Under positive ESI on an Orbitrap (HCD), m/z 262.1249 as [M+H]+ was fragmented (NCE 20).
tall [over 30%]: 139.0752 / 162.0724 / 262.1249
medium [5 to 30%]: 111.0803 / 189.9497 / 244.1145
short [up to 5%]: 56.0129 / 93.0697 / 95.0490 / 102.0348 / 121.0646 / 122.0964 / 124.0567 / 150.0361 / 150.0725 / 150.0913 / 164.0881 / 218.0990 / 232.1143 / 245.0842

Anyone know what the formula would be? C12H17F2NO3
Functional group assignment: amide
Structure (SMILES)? CC1(C)OCC2CC21C(=O)N1CC(OC(F)F)C1
